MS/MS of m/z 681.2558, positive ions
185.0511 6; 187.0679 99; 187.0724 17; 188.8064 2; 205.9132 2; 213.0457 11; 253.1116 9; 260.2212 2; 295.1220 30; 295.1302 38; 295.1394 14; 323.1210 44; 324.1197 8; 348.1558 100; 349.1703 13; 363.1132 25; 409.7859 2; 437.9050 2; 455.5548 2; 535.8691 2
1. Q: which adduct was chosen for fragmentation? [2M+H]+
2. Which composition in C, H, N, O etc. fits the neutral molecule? C16H18F2N2O4
3. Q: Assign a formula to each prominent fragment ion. 187.0679 C8H9F2N2O+
4. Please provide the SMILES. CC(=O)Nc1cc(NC(=O)CC2(C(=O)O)CCCC2)c(F)cc1F
5. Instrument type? Bruker timsTOF Pro 2
6. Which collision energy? 40 eV
7. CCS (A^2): 239.2
